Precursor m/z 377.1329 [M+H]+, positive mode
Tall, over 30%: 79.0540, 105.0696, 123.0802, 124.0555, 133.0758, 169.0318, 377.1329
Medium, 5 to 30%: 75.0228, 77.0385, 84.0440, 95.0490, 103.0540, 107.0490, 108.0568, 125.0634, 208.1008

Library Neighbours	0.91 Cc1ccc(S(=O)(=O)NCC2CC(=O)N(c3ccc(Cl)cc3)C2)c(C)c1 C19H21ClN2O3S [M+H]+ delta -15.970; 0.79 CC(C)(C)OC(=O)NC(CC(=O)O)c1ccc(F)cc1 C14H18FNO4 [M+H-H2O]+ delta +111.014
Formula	C19H21FN2O3S
Smiles	Cc1ccc(S(=O)(=O)NCC2CC(=O)N(c3ccc(F)cc3)C2)cc1C
Instrument	Orbitrap ID-X, MSn scans merged into one pseudo-MS2
Collision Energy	stepped or merged NCE 20/30/40/60
